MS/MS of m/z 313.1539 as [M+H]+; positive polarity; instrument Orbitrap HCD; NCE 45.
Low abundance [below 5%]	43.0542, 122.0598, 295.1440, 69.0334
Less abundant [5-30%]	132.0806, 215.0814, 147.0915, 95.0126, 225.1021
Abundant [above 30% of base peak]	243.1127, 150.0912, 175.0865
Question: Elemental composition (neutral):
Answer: C18H20N2O3
Question: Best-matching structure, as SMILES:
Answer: CC(C)C(=O)N1CCCc2ccc(NC(=O)c3ccco3)cc21
